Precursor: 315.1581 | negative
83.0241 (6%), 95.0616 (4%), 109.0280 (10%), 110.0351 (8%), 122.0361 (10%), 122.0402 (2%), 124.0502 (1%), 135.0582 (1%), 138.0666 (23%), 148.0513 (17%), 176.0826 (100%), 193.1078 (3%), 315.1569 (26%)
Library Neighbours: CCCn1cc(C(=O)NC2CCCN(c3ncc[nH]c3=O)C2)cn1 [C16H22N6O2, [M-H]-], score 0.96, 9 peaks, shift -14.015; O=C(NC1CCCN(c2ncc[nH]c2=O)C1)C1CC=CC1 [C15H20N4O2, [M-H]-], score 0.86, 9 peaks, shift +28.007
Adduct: [M-H]-
Formula: C15H20N6O2
Precursor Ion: C15H19N6O2-
Fragments: 176.0826 C9H10N3O-; 148.0513 C7H6N3O-; 138.0666 C6H8N3O-
Smiles: CCn1cc(C(=O)NC2CCCN(c3ncc[nH]c3=O)C2)cn1
Instrument: Bruker timsTOF Pro 2
Collision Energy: 40 eV
Ccs: 176.0
